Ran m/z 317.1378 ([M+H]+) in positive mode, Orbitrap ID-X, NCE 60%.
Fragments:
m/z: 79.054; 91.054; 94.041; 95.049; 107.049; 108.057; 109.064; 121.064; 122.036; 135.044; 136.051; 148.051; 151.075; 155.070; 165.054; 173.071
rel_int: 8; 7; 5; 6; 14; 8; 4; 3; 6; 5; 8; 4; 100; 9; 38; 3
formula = C18H20O5
name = 1,2-bis(3,4-dimethoxyphenyl)ethanone
smiles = COc1ccc(CC(=O)c2ccc(OC)c(OC)c2)cc1OC
